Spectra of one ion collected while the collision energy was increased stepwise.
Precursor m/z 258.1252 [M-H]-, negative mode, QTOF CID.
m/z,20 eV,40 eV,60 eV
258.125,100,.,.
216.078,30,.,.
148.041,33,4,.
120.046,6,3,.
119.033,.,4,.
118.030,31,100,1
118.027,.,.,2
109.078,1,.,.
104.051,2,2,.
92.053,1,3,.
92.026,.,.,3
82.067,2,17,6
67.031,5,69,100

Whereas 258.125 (C14H16N3O2-) is the most intense fragment under gentle conditions, 67.031 (C3H3N2-) prevails under harsh ones.
{"fragments": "216.078 C11H10N3O2-; 148.041 C8H6NO2-; 118.030 C7H4NO-; 67.031 C3H3N2-", "formula": "C14H17N3O2", "smiles": "CC(C)n1nccc1C(=O)Nc1ccc(CO)cc1", "name": "N-[4-(hydroxymethyl)phenyl]-1-(propan-2-yl)-1H-pyrazole-5-carboxamide"}
